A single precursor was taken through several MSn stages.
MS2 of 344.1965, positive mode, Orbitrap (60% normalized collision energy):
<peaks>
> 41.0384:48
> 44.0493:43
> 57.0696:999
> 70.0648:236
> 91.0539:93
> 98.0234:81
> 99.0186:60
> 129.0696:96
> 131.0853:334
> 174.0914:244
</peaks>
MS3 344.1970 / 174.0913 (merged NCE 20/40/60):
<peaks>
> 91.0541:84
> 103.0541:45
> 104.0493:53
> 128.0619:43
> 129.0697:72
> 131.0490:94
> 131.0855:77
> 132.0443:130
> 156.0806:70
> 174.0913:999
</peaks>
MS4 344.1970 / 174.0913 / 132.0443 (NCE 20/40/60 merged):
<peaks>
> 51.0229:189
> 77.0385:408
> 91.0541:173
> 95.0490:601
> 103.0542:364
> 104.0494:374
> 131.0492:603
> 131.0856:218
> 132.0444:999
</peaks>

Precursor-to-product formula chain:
C19H26N3O3+, minus C8H14N2O2 gives C11H12NO+, minus C3H6 gives C8H6NO+
{"adduct": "[M+H]+", "formula": "C19H25N3O3", "smiles": "CC(C)(C)c1ccc(C2CCCN2C(=O)CC2NC(=O)NC2=O)cc1"}
